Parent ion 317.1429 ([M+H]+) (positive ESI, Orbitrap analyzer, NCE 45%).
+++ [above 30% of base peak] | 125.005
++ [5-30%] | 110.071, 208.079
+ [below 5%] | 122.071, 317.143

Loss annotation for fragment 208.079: C5H7N3
Formula: C16H20N4OS
Degree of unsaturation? 9
Connectivity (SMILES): Cc1csc(C(=O)N2CCC(Nc3cc(C)ncn3)CC2)c1
